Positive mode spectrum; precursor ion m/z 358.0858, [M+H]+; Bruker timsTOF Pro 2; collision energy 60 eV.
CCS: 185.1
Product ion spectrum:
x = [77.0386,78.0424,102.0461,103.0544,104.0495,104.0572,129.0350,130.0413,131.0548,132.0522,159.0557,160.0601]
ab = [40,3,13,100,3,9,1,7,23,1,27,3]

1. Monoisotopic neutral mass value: 357.0783
2. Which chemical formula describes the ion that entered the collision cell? C17H16N3O4S+
3. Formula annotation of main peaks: 159.0557 C9H7N2O+; 104.0495 C7H6N+; 77.0386 C6H5+
4. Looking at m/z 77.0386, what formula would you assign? C6H5+
5. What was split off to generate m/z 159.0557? C8H9NO3S
6. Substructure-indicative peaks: 77.0386 = phenyl
7. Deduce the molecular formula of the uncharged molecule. C17H15N3O4S
8. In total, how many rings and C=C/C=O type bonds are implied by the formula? 12
9. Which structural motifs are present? amide; benzene ring
10. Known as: N-(4-methanesulfonylphenyl)-2-(4-oxo-3,4-dihydrophthalazin-1-yl)acetamide
11. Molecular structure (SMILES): c1ccc2c(CC(=O)Nc3ccc(S(C)(=O)=O)cc3)n[nH]c(=O)c2c1
